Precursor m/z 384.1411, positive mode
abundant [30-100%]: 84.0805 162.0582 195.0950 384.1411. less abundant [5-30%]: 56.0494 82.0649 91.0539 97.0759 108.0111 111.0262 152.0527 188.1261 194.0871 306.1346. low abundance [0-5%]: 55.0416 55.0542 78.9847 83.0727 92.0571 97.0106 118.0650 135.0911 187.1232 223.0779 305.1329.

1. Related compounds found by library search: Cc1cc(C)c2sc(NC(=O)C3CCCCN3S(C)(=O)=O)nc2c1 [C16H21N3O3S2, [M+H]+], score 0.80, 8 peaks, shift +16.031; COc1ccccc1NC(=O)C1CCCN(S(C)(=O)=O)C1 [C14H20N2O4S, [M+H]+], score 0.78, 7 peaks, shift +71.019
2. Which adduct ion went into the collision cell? [M+H-H2O]+
3. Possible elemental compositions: C17H27N3O4S2 (+0.2 ppm), C12H28ClN7O2S2 (+2.4 ppm), C25H20FNO3 (+4.2 ppm); 65 CHNOPSFCl formulas within 5 ppm
4. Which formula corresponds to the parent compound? C17H27N3O4S2
5. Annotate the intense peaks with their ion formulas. 195.0950 C10H15N2S+; 162.0582 C6H12NO2S+; 84.0805 C5H10N+
6. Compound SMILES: CS(=O)(=O)N1CCC(C(=O)N2CCN(CC(O)c3cccs3)CC2)CC1
7. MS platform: Orbitrap ID-X, MSn scans merged into one pseudo-MS2
8. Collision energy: NCE 20/40/45/60 merged
